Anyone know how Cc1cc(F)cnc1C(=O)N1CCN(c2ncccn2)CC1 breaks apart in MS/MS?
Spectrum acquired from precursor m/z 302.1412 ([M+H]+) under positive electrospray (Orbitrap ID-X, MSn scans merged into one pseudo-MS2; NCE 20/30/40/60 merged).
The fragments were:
128.050 (100)
302.141 (58)
181.077 (56)
156.045 (42)
83.029 (41)
137.051 (35)
138.035 (16)
122.071 (14)
